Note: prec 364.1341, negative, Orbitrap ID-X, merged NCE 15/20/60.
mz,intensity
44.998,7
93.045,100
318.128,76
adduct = [M+HCOO]-
neutral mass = 319.1354
candidate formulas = C16H21N3O2S (+1.4 ppm), C13H19F6NO (-3.7 ppm), C15H26ClNO2S (-4.3 ppm); 21 CHNOPSFCl formulas within 5 ppm
formula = C16H21N3O2S
smiles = Cc1cc(C)c(C)c(S(=O)(=O)N2CCc3nc[nH]c3C2)c1C
name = 5-(2,3,5,6-TETRAMETHYLBENZENESULFONYL)-1H,4H,5H,6H,7H-IMIDAZO[4,5-C]PYRIDINE
